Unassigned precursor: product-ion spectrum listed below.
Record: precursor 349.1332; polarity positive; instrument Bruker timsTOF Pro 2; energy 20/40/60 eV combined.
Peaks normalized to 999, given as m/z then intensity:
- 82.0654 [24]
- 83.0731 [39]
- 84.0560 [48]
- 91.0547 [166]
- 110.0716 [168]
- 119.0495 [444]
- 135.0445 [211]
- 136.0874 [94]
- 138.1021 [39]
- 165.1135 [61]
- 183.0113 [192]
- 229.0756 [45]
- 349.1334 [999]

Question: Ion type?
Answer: [M+H]+
Question: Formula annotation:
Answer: C16H20N4O3S
Question: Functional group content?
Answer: sulfonamide; benzene ring; piperidine
Question: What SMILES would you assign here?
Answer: Cn1cnnc1C1CCCN(S(=O)(=O)c2ccc3c(c2)CCO3)C1
